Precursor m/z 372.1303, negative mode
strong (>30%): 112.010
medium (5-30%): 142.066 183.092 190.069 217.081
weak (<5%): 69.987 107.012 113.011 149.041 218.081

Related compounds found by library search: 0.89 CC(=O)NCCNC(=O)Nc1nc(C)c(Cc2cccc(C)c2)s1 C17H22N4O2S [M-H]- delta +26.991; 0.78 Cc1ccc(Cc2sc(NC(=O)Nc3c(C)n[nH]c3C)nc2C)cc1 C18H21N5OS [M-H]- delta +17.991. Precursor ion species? [M-H]-. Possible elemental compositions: C18H20FN5OS (+0.8 ppm), C10H16F5N9O (-6.0 ppm), C16H24ClN3O5 (-7.7 ppm), C16H30Cl2FNOS (-9.0 ppm), C15H24ClN5O2S (+9.8 ppm); 84 CHNOPSFCl formulas within 10 ppm. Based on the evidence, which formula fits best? C18H20FN5OS. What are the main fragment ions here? 217.081 C12H13N2S-, 190.069 C11H12NS-, 112.010 C4H4N2S-. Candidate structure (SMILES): Cc1cccc(Cc2sc(NC(=O)Nc3cnn(CCF)c3)nc2C)c1. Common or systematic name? 1-[1-(2-fluoroethyl)-1H-pyrazol-4-yl]-3-{4-methyl-5-[(3-methylphenyl)methyl]-1,3-thiazol-2-yl}urea. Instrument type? Bruker timsTOF Pro 2. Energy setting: 40 eV. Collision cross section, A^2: 225.8.
